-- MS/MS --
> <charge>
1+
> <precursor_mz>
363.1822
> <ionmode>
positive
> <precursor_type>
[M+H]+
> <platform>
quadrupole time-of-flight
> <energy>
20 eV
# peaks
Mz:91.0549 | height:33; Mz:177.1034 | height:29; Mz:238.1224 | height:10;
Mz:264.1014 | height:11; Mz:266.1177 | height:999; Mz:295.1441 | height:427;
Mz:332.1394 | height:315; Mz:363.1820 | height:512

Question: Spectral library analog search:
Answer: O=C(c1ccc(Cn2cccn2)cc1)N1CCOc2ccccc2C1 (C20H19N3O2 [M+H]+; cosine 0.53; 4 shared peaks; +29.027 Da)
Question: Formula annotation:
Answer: C21H22N4O2
Question: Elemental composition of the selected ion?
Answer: C21H23N4O2+
Question: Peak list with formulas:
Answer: 332.1394 C20H18N3O2+, 295.1441 C18H19N2O2+, 266.1177 C17H16NO2+, 91.0549 C7H7+
Question: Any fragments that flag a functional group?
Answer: 91.0549 = benzyl/tropylium
Question: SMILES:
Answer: CNC(=O)c1ccc(CN(C)C(=O)c2ccc(Cn3cccn3)cc2)cc1
